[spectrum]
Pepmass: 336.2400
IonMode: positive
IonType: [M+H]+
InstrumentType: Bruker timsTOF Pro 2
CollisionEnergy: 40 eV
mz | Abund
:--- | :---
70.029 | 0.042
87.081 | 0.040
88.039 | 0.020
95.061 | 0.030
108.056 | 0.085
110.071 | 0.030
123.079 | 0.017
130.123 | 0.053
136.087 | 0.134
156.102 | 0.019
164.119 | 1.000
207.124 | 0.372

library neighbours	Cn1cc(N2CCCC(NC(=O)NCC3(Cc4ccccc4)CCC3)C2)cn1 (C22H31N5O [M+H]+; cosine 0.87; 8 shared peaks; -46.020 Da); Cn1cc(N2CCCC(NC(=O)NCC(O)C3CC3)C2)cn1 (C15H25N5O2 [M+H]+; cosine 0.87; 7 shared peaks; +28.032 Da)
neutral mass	335.2321
formula	C17H29N5O2
precursor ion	C17H30N5O2+
fragments	207.124 C10H15N4O+, 164.119 C9H14N3+, 136.087 C7H10N3+, 130.123 C7H16NO+, 108.056 C5H6N3+, 95.061 C5H7N2+, 87.081 C5H11O+, 70.029 C3H4NO+
groups	urea; piperidine; morpholine; pyrazole
smiles	CCC1(C)CN(C(=O)NC2CCCN(c3cnn(C)c3)C2)CCO1
